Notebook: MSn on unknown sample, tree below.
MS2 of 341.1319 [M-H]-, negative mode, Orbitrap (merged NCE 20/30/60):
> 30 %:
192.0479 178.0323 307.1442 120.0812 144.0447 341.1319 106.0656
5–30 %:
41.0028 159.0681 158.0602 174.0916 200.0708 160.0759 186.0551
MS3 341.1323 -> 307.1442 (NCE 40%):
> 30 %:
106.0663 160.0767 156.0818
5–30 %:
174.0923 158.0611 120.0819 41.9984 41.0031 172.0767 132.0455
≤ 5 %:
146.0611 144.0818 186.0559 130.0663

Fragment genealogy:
C19H21N2O2S- -(H2S)-> C19H19N2O2-
Suggest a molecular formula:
C19H22N2O2S
Annotated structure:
CCc1ccccc1NC(=O)CSCC(=O)Nc1ccc(C)cc1
